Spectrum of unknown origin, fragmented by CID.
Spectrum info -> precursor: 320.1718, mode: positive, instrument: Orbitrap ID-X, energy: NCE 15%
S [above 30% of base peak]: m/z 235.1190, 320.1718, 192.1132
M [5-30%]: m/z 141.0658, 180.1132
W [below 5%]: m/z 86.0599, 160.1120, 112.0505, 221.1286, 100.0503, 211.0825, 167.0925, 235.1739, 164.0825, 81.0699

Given [M+H]+, one obtains M = 320.1718 - 1.0073 = 319.1645 Da.
5 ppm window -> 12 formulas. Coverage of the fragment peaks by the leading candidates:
C15H21N5O3 +0.3 ppm, 100%
C11H25F3N3O2P +2.7 ppm, 65%
C10H22ClN9O +2.9 ppm, 69%
C9H22N9O2P +3.5 ppm, 100%
Parsimony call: C15H21N5O3 (+0.3 ppm, RDBE 8) beats C9H22N9O2P, which covers the fragments equally but needs more heteroatom kinds.
MS2 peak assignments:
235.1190 C11H15N4O2+, loss of C4H7NO
192.1132 C10H14N3O+, loss of C5H8N2O2
180.1132 C9H14N3O+, loss of C6H8N2O2
141.0658 C6H9N2O2+, loss of C9H13N3O
Cleavage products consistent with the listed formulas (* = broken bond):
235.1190 *C(=O)N1CCC(C2CC2)C1c1n[nH]c(=O)n1C
192.1132 *CCC(C1CC1)C(*)c1n[nH]c(=O)n1C
180.1132 *CC(C1CC1)C(*)c1n[nH]c(=O)n1C
141.0658 *CN(*)C(=O)N1CCCC1=O
Everything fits Cn1c(C2C(C3CC3)CCN2C(=O)N2CCCC2=O)n[nH]c1=O, a C15H21N5O3 molecule.
